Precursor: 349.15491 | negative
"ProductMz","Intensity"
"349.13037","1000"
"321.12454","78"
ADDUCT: [M+Cl]-
CANDIDATE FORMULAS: C16H22N6O (0.0 ppm), C12H27FN2O6 (+0.6 ppm), C8H24ClFN10 (-0.9 ppm); 11 CHNOPSFCl formulas within 5 ppm
FORMULA: C16H22N6O
SMILES: Cc1ccccc1NC(=O)Nc1cnc(N(C)C)nc1N(C)C
INSTRUMENT: Orbitrap ID-X
COLLISION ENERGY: NCE 20
